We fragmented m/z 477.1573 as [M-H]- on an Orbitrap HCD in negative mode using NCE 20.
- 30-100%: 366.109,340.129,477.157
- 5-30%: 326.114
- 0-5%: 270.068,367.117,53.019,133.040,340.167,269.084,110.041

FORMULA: C25H23FN4O5
SMILES: COc1ccc(CCn2c(=O)c3ncccc3n(CC(=O)Nc3ccc(F)cc3)c2=O)cc1OC
